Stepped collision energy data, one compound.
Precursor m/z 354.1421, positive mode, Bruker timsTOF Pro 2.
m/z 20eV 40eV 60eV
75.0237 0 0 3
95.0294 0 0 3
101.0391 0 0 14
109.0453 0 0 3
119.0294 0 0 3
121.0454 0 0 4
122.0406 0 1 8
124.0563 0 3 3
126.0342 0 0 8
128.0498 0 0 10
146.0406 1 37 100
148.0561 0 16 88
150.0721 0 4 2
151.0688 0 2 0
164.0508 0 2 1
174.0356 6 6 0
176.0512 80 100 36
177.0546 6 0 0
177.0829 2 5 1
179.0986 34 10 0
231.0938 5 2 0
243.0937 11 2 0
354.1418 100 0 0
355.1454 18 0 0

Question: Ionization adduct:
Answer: [M+H]+
Question: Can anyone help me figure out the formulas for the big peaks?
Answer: 243.0937 C14H12FN2O+, 176.0512 C10H7FNO+, 148.0561 C9H7FN+, 128.0498 C9H6N+, 101.0391 C8H5+
Question: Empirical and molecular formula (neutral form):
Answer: C20H17F2N3O
Question: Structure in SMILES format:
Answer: c1ccc(N2CCN(C(=O)c3cnc4ccc(F)cc4c3)CC2)c(F)c1
